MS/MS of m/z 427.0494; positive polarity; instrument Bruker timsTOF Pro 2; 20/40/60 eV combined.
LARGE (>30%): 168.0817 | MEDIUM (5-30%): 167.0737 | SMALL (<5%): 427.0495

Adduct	[M+H]+
Candidate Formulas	C19H14ClF3N2O2S (+1.1 ppm), C11H13Cl2F5N6O2 (+5.6 ppm), C16H18ClF2O7P (-6.0 ppm), C13H13F3N4O7S (-8.4 ppm); 322 CHNOPSFCl formulas within 10 ppm
Formula	C19H14ClF3N2O2S
Smiles	O=S(=O)(NC(c1ccccc1)c1ccccn1)c1ccc(Cl)cc1C(F)(F)F
